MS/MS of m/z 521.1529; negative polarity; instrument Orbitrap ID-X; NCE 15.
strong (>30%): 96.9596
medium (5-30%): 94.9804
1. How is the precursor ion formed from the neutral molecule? [M+Cl]-
2. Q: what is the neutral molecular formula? C26H26N6O2S
